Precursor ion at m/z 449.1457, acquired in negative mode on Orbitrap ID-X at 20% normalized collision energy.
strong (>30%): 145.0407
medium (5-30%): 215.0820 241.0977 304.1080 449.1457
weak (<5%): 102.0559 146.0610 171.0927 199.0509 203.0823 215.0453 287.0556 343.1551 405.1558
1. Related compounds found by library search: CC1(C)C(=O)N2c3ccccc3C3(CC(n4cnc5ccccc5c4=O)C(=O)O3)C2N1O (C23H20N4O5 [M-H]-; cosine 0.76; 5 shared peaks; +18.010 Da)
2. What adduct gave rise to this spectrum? [M-H]-
3. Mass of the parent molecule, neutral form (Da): 450.1539
4. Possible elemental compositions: C18H31ClN4O3S2 (+0.8 ppm), C23H22N4O6 (-2.1 ppm), C21H21F3N4O4 (+3.3 ppm); 137 CHNOPSFCl formulas within 5 ppm
5. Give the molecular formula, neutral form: C23H22N4O6
6. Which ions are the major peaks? 405.1558 C22H21N4O4-, 304.1080 C18H14N3O2-, 241.0977 C14H13N2O2-, 215.0820 C12H11N2O2-, 145.0407 C8H5N2O-
7. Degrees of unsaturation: 15
8. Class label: Organoheterocyclic compounds > Diazanaphthalenes > Benzodiazines
9. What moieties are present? carboxylic acid, lactam, alcohol, benzene ring, pyrimidine
10. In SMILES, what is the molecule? CC1(C)C(=O)N2c3ccccc3C(O)(CC(C(=O)O)n3cnc4ccccc4c3=O)C2N1O
